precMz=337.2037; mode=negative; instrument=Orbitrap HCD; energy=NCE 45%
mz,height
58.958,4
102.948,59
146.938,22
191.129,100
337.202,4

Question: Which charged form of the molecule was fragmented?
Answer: [M-H]-
Question: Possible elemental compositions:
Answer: C20H26N4O (+0.9 ppm), C17H35FOS2 (-1.1 ppm), C10H27FN10S (-4.5 ppm); 13 CHNOPSFCl formulas within 5 ppm
Question: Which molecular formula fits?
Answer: C20H26N4O
Question: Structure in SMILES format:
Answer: Cc1nc(N2CCCC2)nc(C)c1NC(=O)CCCc1ccccc1
